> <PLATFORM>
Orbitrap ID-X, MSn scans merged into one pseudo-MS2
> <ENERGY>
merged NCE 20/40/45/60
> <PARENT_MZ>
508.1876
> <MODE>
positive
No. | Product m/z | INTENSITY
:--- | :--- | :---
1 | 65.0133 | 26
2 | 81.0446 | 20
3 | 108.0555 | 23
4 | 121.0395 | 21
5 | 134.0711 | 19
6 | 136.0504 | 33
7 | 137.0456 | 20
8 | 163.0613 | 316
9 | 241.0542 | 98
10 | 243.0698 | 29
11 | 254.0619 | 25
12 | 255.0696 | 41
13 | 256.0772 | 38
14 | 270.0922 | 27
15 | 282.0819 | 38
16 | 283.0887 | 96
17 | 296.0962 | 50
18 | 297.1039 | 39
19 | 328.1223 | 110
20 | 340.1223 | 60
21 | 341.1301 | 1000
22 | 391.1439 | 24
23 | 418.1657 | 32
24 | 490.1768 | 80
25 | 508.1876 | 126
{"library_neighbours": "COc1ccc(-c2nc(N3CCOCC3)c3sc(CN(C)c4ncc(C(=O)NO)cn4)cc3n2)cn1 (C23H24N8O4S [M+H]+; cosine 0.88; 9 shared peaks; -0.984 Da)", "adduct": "[M+H]+", "formula": "C23H25N9O3S", "precursor_ion": "C23H26N9O3S+", "fragments": "490.1768 C23H24N9O2S+; 340.1223 C17H18N5OS+; 328.1223 C16H18N5OS+; 241.0542 C12H9N4S+; 163.0613 C7H7N4O+", "neutral_losses": "H2O (water) to 490.1768", "rdbe": "16", "smiles": "CNc1ccc(-c2nc(N3CCOCC3)c3sc(CN(C)c4ncc(C(=O)NO)cn4)cc3n2)cn1"}
